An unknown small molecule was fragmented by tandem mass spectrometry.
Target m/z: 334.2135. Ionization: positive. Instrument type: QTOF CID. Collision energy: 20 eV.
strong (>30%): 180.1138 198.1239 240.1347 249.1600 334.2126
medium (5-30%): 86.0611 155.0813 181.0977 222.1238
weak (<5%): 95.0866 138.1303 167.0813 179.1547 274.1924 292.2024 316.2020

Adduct [M+H]+ -> M = 334.2135 - 1.0073 = 333.2062 Da
Accurate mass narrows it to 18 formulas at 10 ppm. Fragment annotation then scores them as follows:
C11H27N9OS +0.9 ppm, 93%
C18H27N3O3 +2.9 ppm, 96%
C13H28ClN7O +5.5 ppm, 64%
Preferred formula C18H27N3O3 -- +2.9 ppm, RDBE 7, strongest fragment support.
What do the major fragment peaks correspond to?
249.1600 C14H21N2O2+, loss of C4H7NO
240.1347 C11H18N3O3+, loss of C7H10
222.1238 C11H16N3O2+, loss of C7H12O
181.0977 C9H13N2O2+, loss of C9H15NO
180.1138 C9H14N3O+, loss of C9H14O2
155.0813 C7H11N2O2+, loss of C11H17NO
95.0866 C7H11+, loss of C11H17N3O3
86.0611 C4H8NO+, loss of C14H20N2O2
Matched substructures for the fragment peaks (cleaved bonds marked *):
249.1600 *N(CC1(*)CCCCC1)C(=O)c1cc(C(C)C)on1
240.1347 *N(CCN(*)C(=O)c1cc(C(C)C)on1)C(C)=O
155.0813 *N(*)C(=O)c1cc(C(C)C)on1
95.0866 *CC1(*)CCCCC1
Spectrum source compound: CC(=O)N1CCN(C(=O)c2cc(C(C)C)on2)CC12CCCCC2, C18H27N3O3.
